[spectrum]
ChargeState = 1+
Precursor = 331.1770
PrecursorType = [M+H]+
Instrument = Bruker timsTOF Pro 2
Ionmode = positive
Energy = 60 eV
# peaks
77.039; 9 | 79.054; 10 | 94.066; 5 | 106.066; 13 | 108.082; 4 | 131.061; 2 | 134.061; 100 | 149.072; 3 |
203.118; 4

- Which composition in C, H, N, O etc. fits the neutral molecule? C17H22N4O3
- Proposed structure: Cn1ccc(C(=O)NC2COCC2Oc2cn[nH]c2)c1C1CCC1
- Proper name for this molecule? 2-cyclobutyl-1-methyl-N-[(3S,4S)-4-(1H-pyrazol-4-yloxy)oxolan-3-yl]-1H-pyrrole-3-carboxamide
